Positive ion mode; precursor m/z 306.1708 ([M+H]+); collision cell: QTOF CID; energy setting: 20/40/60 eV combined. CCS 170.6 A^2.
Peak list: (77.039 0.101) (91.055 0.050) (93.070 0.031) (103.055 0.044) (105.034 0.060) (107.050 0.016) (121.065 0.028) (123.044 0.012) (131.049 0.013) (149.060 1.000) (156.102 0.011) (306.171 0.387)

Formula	C17H23NO4
Smiles	CCOC(=O)C1CCCN(Cc2cccc3c2OCCO3)C1
